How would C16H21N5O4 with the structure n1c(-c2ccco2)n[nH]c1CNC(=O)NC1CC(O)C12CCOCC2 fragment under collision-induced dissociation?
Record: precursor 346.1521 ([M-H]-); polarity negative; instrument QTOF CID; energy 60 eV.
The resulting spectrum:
79.0199 / 4 <C5H3O->; 119.0497 / 16 <C8H7O->; 135.0675 / 67 <C6H7N4->; 147.0437 / 77 <C9H7O2->; 163.0627 / 100 <C7H7N4O->;
164.0577 / 2 <C6H6N5O->
